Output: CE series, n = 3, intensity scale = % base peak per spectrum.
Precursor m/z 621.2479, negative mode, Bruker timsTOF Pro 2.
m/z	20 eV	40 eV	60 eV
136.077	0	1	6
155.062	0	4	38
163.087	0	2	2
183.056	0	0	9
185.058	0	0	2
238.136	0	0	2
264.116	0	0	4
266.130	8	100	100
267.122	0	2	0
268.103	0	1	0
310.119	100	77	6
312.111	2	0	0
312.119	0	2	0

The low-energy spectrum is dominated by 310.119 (C17H16N3O3-), the high-energy spectrum by 266.130 (C16H16N3O-).
{"adduct": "[2M-H]-", "fragments": "310.119 C17H16N3O3-; 266.130 C16H16N3O-; 155.062 C10H7N2-", "formula": "C17H17N3O3", "smiles": "O=C(O)C1CCCCN1C(=O)c1cnc(-c2ccccc2)nc1", "name": "(2R)-1-(2-phenylpyrimidine-5-carbonyl)piperidine-2-carboxylic acid"}
